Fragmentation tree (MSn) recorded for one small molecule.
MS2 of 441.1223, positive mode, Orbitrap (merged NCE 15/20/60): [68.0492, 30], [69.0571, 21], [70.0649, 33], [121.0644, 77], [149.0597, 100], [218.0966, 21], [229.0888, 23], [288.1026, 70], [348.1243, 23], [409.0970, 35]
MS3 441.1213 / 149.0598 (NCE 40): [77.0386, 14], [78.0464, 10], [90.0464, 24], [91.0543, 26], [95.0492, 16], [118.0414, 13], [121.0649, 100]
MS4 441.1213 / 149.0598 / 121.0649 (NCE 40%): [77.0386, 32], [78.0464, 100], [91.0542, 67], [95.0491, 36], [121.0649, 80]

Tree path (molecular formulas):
C23H22ClN2O5+, minus C14H13ClN2O3 gives C9H9O2+, minus CO gives C8H9O+
ADDUCT: [M+H]+
FORMULA: C23H21ClN2O5
CLASS: Harmala alkaloids
SMILES: COC(=O)c1ccc(C2c3[nH]c4ccccc4c3CC(C(=O)OC)N2C(=O)CCl)cc1
NAME: RSL3
